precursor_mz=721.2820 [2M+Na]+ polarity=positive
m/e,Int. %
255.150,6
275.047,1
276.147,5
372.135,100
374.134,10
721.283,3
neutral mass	349.1460
formula	C17H23N3O3S
fragments	372.135 C17H23N3NaO3S+, 276.147 C16H19N3Na+
name	N-{[1-(1-methyl-1H-indole-3-carbonyl)piperidin-2-yl]methyl}methanesulfonamide
smiles	Cn1cc(C(=O)N2CCCCC2CNS(C)(=O)=O)c2ccccc21
instrument	Bruker timsTOF Pro 2
collision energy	stepped 20/40/60 eV
ccs	257.0
